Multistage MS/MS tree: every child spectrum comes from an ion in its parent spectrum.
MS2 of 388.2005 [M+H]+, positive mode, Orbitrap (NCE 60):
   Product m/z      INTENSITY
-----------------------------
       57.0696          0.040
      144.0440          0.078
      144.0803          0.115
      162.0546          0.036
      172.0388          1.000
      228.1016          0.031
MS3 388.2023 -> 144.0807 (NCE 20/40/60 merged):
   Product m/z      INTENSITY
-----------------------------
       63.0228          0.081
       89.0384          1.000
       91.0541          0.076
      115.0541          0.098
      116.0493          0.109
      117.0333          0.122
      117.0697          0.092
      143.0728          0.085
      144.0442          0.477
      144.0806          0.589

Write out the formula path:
C24H26N3O2+ -(C14H16N2O2)-> C10H10N+
FORMULA: C24H25N3O2
CLASS: Isoquinolines and derivatives / Isoquinolones and derivatives
SMILES: CC(C)Cn1cc(C(=O)NCCc2c[nH]c3ccccc23)c2ccccc2c1=O
